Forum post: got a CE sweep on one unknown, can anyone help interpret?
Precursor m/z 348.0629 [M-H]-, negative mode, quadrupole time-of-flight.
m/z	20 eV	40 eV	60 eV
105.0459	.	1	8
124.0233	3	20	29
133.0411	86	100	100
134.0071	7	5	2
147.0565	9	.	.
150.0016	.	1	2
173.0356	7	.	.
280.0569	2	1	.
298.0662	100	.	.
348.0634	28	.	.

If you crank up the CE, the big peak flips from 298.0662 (C15H12N3O2S-) to 133.0411 (C7H5N2O-).
formula	C16H13F2N3O2S
smiles	Cc1ccn(CC(=O)Nc2ccccc2SC(F)F)c(=O)c1C#N
